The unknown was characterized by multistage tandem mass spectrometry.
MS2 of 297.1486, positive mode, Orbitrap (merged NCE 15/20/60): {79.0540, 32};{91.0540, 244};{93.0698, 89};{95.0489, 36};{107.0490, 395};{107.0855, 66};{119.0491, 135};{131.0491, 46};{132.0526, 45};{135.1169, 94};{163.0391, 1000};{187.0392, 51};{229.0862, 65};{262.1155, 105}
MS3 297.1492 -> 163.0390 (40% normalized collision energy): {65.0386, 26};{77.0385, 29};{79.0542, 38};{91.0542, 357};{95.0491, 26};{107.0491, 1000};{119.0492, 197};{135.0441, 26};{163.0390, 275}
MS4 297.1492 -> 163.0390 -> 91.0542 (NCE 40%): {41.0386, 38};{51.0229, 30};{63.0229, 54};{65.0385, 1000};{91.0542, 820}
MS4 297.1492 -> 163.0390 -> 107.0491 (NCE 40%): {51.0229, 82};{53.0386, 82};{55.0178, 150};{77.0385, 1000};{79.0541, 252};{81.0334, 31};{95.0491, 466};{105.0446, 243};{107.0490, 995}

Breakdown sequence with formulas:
C19H21O3+ -(C10H14)-> C9H7O3+ -(C2O2)-> C7H7O+
1. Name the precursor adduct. [M+H-H2O]+
2. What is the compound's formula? C19H22O4
3. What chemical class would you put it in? Prenol lipids / Terpene lactones
4. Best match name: Anisocoumarin h
5. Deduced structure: CC(C)=CC(O)CC(C)=CCOc1ccc2ccc(=O)oc2c1
6. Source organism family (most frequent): Rutaceae
